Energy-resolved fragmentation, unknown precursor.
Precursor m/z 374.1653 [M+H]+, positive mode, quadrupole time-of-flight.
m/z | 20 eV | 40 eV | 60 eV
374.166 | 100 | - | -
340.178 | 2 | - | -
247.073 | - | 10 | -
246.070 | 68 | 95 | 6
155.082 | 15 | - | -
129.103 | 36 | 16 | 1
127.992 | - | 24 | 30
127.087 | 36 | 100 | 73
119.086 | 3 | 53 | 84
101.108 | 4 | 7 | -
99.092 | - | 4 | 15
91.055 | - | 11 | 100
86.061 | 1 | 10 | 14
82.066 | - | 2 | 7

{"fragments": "246.070 C12H12N3OS+, 155.082 C7H11N2O2+, 129.103 C6H13N2O+, 127.992 C3H2N3OS+, 127.087 C6H11N2O+, 119.086 C9H11+, 99.092 C5H11N2+, 86.061 C4H8NO+", "formula": "C18H23N5O2S", "name": "2,4-dimethyl-3-oxo-N-[5-(2-phenylpropan-2-yl)-1,3,4-thiadiazol-2-yl]piperazine-1-carboxamide", "smiles": "CC1C(=O)N(C)CCN1C(=O)Nc1nnc(C(C)(C)c2ccccc2)s1"}
